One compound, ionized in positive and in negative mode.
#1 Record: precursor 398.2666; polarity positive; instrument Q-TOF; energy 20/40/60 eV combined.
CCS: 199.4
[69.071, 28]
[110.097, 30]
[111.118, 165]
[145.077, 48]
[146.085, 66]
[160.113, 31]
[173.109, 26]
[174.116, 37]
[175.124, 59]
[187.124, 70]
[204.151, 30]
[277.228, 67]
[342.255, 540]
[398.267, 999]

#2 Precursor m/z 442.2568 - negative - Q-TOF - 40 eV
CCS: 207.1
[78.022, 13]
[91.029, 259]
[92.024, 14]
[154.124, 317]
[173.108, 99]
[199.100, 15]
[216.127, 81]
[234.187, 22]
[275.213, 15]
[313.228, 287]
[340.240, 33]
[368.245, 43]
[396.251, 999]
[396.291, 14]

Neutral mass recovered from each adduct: 397.2593 from 398.2666 as [M+H]+; 397.2586 from 442.2568 as [M+HCOO]-.
FORMULA: C21H31N7O
FRAGMENTS: from the [M+H]+ precursor, 277.228 C17H29N2O+, 187.124 C12H15N2+, 175.124 C11H15N2+, 146.085 C9H10N2+, 111.118 C8H15+
SMILES: CC1(C(=O)NCC23CCCC2CN(c2ccc4nnnn4n2)C3)CCCCCC1
